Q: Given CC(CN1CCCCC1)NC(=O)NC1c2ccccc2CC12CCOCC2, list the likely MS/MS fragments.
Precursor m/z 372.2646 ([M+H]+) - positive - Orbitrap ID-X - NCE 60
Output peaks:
58.065 = 0.057 = C3H8N+ | 101.071 = 0.091 = C4H9N2O+ | 117.070 = 0.075 = C9H9+ | 126.127 = 0.712 = C8H16N+ | 128.062 = 0.135 = C10H8+ | 129.070 = 0.122 = C10H9+ | 131.085 = 0.148 = C10H11+ | 141.070 = 0.174 = C11H9+ |
143.085 = 1.000 = C11H11+ | 154.077 = 0.108 = C12H10+ | 169.101 = 0.158 = C13H13+ | 169.133 = 0.269 = C9H17N2O+
